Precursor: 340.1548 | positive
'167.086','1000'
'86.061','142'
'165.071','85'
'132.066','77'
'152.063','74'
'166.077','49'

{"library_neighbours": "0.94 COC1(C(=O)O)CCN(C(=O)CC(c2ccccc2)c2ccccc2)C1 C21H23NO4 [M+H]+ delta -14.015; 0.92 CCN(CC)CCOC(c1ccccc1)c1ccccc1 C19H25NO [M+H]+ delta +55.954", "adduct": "[M+H]+", "candidate_formulas": "C20H21NO4 (+1.4 ppm), C14H27Cl2N3O2 (-1.5 ppm), C12H25N3O6S (+3.3 ppm), C18H26FNS2 (-4.6 ppm), C9H22F4N5O2P (+8.3 ppm); 47 CHNOPSFCl formulas within 10 ppm", "formula": "C20H21NO4", "fragments": "167.086 C13H11+; 166.077 C13H10+; 165.071 C13H9+; 132.066 C5H10NO3+; 86.061 C4H8NO+", "groups": "carboxylic acid; amide; benzene ring; morpholine", "smiles": "O=C(O)C1COCCN1C(=O)CC(c1ccccc1)c1ccccc1", "instrument": "Bruker timsTOF Pro 2", "collision_energy": "40 eV", "ccs": "179.5"}
